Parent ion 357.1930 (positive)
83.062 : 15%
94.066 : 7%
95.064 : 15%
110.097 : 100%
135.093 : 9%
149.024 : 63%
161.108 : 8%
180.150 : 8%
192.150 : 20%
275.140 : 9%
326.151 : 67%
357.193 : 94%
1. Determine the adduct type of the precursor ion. [M+H]+
2. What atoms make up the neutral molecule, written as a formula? C19H24N4O3
3. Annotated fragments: 326.151 C18H20N3O3+, 275.140 C15H19N2O3+, 192.150 C11H18N3+, 161.108 C10H13N2+, 149.024 C8H5O3+, 135.093 C8H11N2+, 110.097 C7H12N+, 83.062 C4H7N2+
4. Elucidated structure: CN1CCCC(CNC(=O)c2cccc3c2OCO3)C1c1cncn1C
5. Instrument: Bruker timsTOF Pro 2
6. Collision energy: 20/40/60 eV combined
7. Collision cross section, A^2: 187.8
